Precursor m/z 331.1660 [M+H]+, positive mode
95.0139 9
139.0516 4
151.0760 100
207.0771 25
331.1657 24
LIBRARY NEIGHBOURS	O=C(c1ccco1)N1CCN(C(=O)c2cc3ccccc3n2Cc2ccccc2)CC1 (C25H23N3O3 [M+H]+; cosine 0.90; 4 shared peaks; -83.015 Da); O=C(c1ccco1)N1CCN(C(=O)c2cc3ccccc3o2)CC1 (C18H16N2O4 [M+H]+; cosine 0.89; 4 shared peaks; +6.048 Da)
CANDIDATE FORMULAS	C13H25F3N2O2S (-0.5 ppm), C9H24FN6O4P (+2.0 ppm), C18H22N2O4 (+2.3 ppm), C12H24F2N2O6 (-4.6 ppm), C13H28FO6P (-6.1 ppm); 48 CHNOPSFCl formulas within 10 ppm
FORMULA	C18H22N2O4
SMILES	C1CN(C(=O)c2cc(CC)c(CC)o2)CCN1C(=O)c1ccco1
INSTRUMENT	Bruker timsTOF Pro 2
COLLISION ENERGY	20 eV
CCS	184.4
